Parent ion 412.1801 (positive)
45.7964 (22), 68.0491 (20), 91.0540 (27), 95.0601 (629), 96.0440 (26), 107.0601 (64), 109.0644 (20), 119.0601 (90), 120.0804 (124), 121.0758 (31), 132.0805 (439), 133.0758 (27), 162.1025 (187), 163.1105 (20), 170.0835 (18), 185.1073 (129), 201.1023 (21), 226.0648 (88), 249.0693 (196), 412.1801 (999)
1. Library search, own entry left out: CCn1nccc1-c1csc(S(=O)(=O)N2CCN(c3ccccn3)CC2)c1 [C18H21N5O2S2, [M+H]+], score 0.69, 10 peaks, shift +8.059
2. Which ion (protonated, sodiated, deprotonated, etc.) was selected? [M+H]+
3. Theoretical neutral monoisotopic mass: 411.1729
4. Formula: C21H25N5O2S
5. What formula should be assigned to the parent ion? C21H26N5O2S+
6. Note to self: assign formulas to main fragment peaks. 249.0693 C12H13N2O2S+; 185.1073 C12H13N2+; 162.1025 C9H12N3+; 132.0805 C9H10N+; 95.0601 C5H7N2+
7. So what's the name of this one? 1-{[3,5-DIMETHYL-1-(4-METHYLPHENYL)-1H-PYRAZOL-4-YL]SULFONYL}-4-(PYRIDIN-2-YL)PIPERAZINE
8. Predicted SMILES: Cc1ccc(-n2nc(C)c(S(=O)(=O)N3CCN(c4ccccn4)CC3)c2C)cc1
9. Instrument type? Orbitrap ID-X
10. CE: merged NCE 20/45/60
